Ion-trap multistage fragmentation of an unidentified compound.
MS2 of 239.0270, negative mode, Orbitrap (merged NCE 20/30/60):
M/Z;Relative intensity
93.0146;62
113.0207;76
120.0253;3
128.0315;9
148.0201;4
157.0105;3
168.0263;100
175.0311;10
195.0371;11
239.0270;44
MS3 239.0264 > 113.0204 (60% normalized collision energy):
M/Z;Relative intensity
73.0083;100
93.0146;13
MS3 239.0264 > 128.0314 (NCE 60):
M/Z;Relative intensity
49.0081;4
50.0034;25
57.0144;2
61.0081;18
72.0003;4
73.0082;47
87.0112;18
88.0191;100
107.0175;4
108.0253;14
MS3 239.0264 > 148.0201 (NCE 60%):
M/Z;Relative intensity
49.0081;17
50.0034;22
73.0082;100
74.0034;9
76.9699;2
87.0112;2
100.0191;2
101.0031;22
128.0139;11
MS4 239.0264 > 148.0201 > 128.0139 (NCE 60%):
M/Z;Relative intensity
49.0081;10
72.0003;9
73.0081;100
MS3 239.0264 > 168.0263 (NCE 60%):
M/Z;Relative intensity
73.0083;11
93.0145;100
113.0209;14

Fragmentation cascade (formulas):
C10H5F2N2O3- -(C4H2N2O3)-> C6H3F2-
1. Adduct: [M-H]-
2. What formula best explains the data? C10H6F2N2O3
3. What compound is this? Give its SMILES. O=C(O)c1nn(-c2ccc(F)cc2F)cc1O
4. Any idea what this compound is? 1-(2,4-difluorophenyl)-4-hydroxy-1H-pyrazole-3-carboxylic acid
